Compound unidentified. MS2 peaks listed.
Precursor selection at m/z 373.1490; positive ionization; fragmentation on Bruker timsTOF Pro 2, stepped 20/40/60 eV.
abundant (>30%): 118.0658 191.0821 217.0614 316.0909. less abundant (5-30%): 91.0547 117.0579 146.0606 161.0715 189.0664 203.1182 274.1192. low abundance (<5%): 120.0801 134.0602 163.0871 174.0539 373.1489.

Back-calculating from [M+H]+, 373.1490 - 1.0073 yields a neutral mass of 372.1417 Da.
100 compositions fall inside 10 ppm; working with C16H19F3N4O3 (+2.1 ppm; RDBE 8).
Product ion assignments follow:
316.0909 C13H13F3N3O3+, loss of C3H7N
274.1192 C14H16N3O3+, loss of C2H4F3N
217.0614 C11H9N2O3+, loss of C5H11F3N2
203.1182 C12H15N2O+, loss of C4H5F3N2O2
191.0821 C10H11N2O2+, loss of C6H9F3N2O
163.0871 C9H11N2O+, loss of C7H9F3N2O2
161.0715 C9H9N2O+, loss of C7H11F3N2O2
120.0801 C8H10N+, loss of C8H10F3N3O3
91.0547 C7H7+, loss of C9H13F3N4O3
Which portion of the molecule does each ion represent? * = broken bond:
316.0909 *C(=O)c1ccc(C)c(NCC(=O)NC(=O)NCC(F)(F)F)c1
274.1192 *C(=O)NC(=O)CNc1cc(C(=O)NC2CC2)ccc1C
217.0614 *C(=O)NC(=O)CNc1cc(C(*)=O)ccc1C
203.1182 *CNc1cc(C(=O)NC2CC2)ccc1C
Thus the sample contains N-cyclopropyl-4-methyl-3-[(2-oxo-2-{[(2,2,2-trifluoroethyl)carbamoyl]amino}ethyl)amino]benzamide (C16H19F3N4O3), drawn as Cc1ccc(C(=O)NC2CC2)cc1NCC(=O)NC(=O)NCC(F)(F)F.
